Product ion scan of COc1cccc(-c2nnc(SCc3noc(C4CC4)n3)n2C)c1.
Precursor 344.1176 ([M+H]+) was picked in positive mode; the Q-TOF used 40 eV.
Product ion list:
69.034 [0.07]
133.053 [0.10]
134.061 [0.07]
148.076 [0.24]
207.046 [0.09]
220.055 [0.71] C10H10N3OS+
222.070 [1.00] C10H12N3OS+
276.091 [0.09] C12H14N5OS+
